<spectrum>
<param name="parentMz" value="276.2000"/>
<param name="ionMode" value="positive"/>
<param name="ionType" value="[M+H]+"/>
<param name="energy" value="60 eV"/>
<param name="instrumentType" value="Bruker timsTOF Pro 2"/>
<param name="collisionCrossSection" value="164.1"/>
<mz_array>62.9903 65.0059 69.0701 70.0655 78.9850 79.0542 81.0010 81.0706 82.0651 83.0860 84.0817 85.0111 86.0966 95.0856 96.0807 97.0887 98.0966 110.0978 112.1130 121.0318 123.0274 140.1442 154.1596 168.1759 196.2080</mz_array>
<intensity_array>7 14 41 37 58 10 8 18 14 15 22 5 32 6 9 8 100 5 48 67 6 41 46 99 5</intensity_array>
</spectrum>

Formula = C14H29NO2S
Smiles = CC(C)(C)C1CCCN(CCCS(C)(=O)=O)CC1
